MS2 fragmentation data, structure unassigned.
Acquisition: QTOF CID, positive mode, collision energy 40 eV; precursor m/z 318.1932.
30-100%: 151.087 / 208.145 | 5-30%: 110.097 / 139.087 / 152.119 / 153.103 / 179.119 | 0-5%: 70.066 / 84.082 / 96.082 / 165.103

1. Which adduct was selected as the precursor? [M+H]+
2. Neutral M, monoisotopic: 317.1852
3. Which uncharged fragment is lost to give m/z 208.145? C5H6N2O
4. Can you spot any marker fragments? 84.082 = tetrahydropyridinium (piperidine type)
5. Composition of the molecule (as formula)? C16H23N5O2
6. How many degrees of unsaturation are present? 8
7. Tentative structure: CCc1nnc(C2CCCN(Cc3nc(C4CC4)no3)C2C)o1
